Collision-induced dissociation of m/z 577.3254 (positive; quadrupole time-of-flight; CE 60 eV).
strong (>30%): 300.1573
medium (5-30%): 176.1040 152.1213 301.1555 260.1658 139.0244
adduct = [2M+Na]+
formula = C16H23NO3
precursor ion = C32H46N2NaO6+
fragments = 300.1573 C16H23NNaO3+; 176.1040 C9H15NNaO+; 152.1213 C10H16O+
groups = amide, phenol, alcohol, benzene ring
smiles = CN(Cc1ccc(O)cc1)C(=O)CC1CCCCC1O
